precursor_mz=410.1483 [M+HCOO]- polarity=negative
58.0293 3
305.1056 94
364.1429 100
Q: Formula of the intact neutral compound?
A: C18H24ClN3O3
Q: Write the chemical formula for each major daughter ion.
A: 364.1429 C18H23ClN3O3-, 305.1056 C16H18ClN2O2-, 58.0293 C2H4NO-
Q: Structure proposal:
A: CNC(=O)C1(NC(=O)CC(NC(C)=O)c2ccc(Cl)cc2)CCCC1
Q: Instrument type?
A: Orbitrap ID-X
Q: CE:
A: 20% (normalized)
